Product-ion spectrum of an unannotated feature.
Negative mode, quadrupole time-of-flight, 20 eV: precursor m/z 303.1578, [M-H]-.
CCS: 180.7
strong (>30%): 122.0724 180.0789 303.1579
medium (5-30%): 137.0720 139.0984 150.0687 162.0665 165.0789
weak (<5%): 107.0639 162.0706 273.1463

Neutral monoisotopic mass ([M-H]-): 303.1578 + 1.0073 = 304.1651 Da
Entry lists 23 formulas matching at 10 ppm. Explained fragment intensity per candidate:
C14H20N6O2 +1.0 ppm, 99%
C11H21FN6O3 -2.8 ppm, 97%
C9H21ClN10 +3.8 ppm, 96%
C12H25N4O3P -4.4 ppm, 97%
C13H24N2O6 +5.4 ppm, 87%
The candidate C14H20N6O2 wins on explained fragment intensity; error +1.0 ppm, RDBE 8.
Product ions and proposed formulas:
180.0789 C8H10N3O2-, loss of C6H9N3
165.0789 C7H9N4O-, loss of C7H10N2O
162.0665 C8H8N3O-, loss of C6H11N3O
150.0687 C7H8N3O-, loss of C7H11N3O
139.0984 C6H11N4-, loss of C8H8N2O2
137.0720 C7H9N2O-, loss of C7H10N4O
122.0724 C6H8N3-, loss of C8H11N3O2
Each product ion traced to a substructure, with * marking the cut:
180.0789 *NC(=O)c1c[nH]nc1C1CCOC1
165.0789 *C(=O)NC(C)c1n[nH]c(CC)n1
139.0984 *NC(C)c1n[nH]c(CC)n1
137.0720 *c1c[nH]nc1C1CCOC1
These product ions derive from CCc1nc(C(C)NC(=O)c2c[nH]nc2C2CCOC2)n[nH]1, molecular formula C14H20N6O2.
